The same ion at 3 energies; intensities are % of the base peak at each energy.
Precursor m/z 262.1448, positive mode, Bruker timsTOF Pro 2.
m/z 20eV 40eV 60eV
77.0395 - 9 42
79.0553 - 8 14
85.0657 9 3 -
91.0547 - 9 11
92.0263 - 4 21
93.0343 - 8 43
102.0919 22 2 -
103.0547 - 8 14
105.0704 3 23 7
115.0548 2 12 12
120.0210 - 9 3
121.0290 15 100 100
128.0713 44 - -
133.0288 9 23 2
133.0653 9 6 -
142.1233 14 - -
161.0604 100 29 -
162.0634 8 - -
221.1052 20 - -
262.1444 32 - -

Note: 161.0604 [C10H9O2+] is the top peak at low CE, replaced by 121.0290 [C7H5O2+] once the energy is high.
Q: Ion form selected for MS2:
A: [M+H]+
Q: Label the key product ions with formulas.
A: 221.1052 C12H15NO3+; 161.0604 C10H9O2+; 133.0288 C8H5O2+; 128.0713 C6H10NO2+; 121.0290 C7H5O2+; 115.0548 C9H7+; 105.0704 C8H9+; 103.0547 C8H7+
Q: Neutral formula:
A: C15H19NO3
Q: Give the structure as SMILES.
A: C=CCOc1ccccc1C(=O)N1CC(COC)C1
